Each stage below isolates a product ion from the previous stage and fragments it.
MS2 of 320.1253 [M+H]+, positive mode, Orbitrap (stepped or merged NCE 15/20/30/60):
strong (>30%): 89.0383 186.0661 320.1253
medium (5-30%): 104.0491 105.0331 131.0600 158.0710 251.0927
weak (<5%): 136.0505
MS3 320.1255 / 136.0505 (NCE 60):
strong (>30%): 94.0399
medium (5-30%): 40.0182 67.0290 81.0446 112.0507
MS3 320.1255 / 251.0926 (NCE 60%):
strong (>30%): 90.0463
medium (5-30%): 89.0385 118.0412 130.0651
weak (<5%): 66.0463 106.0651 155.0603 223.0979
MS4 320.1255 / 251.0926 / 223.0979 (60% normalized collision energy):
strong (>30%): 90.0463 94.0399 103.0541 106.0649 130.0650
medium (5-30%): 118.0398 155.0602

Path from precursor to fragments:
C16H14N7O+, minus C2H3N3 gives C14H11N4O+, minus CO gives C13H11N4+
{"formula": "C16H13N7O", "smiles": "O=C(Nc1ccnc2ccnn12)c1ccc(Cn2cncn2)cc1"}
